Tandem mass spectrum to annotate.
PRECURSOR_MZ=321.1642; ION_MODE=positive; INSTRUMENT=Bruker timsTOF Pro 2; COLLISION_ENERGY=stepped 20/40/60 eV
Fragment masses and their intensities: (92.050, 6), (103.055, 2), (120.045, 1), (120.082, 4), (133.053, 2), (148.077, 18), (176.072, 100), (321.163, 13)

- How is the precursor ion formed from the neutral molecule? [M+H]+
- Elemental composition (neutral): C17H24N2O2S
- Elucidated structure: CCC(=O)Nc1cccc(C(=O)N2CCSC(C(C)C)C2)c1
